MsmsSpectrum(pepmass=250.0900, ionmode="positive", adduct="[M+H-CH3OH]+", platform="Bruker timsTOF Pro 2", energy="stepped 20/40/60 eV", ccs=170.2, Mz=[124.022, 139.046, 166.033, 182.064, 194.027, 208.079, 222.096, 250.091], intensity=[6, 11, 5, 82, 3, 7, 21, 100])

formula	C14H19NO3S
name	methyl 5-tert-butyl-2-cyclopropaneamidothiophene-3-carboxylate
smiles	COC(=O)c1cc(C(C)(C)C)sc1NC(=O)C1CC1
